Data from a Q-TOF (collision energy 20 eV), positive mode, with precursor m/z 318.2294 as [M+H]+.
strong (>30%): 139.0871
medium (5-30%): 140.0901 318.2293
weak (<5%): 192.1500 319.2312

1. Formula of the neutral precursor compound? C17H27N5O
2. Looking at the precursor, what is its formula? C17H28N5O+
3. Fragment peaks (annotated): 192.1500 C11H18N3+, 139.0871 C7H11N2O+
4. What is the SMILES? Cc1cc(CN(C)CC2CCCN(C)C2c2cnn(C)c2)no1
